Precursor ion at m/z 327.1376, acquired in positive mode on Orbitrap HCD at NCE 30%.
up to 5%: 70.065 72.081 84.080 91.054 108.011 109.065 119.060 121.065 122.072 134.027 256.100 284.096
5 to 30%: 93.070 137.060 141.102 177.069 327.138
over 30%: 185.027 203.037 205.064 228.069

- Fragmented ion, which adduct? [M+H]+
- Determine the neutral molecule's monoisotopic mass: 326.1300
- What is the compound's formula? C15H22N2O4S
- Rings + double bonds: 6
- Functional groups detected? amide; methoxy; sulfonamide; benzene ring; pyrrolidine
- Annotated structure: COc1ccc(C)cc1S(=O)(=O)N(C)CC(=O)N1CCCC1
